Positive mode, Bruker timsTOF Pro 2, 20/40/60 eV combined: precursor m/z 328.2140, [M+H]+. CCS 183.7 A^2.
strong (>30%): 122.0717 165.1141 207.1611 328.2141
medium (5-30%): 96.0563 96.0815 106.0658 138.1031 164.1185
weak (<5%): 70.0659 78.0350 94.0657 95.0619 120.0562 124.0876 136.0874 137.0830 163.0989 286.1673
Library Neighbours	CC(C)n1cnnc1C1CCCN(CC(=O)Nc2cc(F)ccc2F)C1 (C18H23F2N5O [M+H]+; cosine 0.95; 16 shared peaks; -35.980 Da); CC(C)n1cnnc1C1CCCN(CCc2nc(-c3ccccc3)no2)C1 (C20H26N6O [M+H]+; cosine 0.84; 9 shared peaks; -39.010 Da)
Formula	C18H25N5O
Precursor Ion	C18H26N5O+
Fragments	207.1611 C11H19N4+, 165.1141 C8H13N4+, 164.1185 C9H14N3+, 138.1031 C7H12N3+, 122.0717 C6H8N3+, 106.0658 C7H8N+, 96.0815 C6H10N+, 96.0563 C4H6N3+
Smiles	CC(C)n1cnnc1C1CCCN(CC(=O)Nc2ccccc2)C1
